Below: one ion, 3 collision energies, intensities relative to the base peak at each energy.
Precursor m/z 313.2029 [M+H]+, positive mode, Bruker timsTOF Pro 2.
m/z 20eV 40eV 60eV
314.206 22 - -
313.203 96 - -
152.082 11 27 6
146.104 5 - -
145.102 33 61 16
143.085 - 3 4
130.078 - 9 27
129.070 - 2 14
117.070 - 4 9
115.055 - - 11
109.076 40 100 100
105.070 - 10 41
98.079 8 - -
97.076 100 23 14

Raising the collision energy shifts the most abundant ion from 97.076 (C5H9N2+) to 109.076 (C6H9N2+).
Question: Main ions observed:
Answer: 152.082 C7H10N3O+, 145.102 C11H13+, 130.078 C10H10+, 129.070 C10H9+, 115.055 C9H7+, 109.076 C6H9N2+, 105.070 C8H9+, 97.076 C5H9N2+
Question: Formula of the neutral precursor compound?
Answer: C18H24N4O
Question: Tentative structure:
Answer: Cc1ccc2c(c1)C(NC(=O)NCc1cnn(C)c1C)C(C)C2
Question: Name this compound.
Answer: 1-[(1,5-dimethyl-1H-pyrazol-4-yl)methyl]-3-(2,6-dimethyl-2,3-dihydro-1H-inden-1-yl)urea
